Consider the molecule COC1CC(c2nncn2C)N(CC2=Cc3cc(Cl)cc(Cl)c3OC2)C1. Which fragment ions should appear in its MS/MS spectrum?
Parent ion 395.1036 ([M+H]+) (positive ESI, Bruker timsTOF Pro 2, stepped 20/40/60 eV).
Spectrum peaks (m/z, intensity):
peak_mz	I	label
212.9875	1.00	C10H7Cl2O+
312.0555	0.35	C15H16Cl2NO2+
178.0183	0.17
150.0232	0.15	C9H7Cl+
149.0155	0.08	C9H6Cl+
115.0546	0.08
